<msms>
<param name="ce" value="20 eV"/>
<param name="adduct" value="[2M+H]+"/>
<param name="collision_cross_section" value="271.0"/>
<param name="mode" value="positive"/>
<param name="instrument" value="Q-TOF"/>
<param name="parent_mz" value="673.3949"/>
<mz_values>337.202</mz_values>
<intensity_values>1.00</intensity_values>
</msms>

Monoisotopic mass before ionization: 336.1950
What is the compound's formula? C20H24N4O
